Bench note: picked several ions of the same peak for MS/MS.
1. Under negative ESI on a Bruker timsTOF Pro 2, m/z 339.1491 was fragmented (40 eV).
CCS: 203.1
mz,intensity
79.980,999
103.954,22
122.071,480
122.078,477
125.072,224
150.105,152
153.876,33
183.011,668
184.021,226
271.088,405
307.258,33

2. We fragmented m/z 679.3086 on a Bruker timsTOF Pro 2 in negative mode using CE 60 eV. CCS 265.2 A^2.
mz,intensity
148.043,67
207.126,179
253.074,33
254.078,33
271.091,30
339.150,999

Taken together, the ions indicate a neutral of 340.1564 from 339.1491 as [M-H]-, 340.1579 from 679.3086 as [2M-H]-.
{"formula": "C15H24N4O3S", "fragments": "from the [M-H]- precursor, 271.088 C10H15N4O3S-; 183.011 C8H7O3S-; 125.072 C6H9N2O-; 122.071 C6H8N3-; 79.980 H2NO2S-", "smiles": "CN1C(=O)CC(CNS(=O)(=O)CCC2CC2)C1c1nccn1C"}
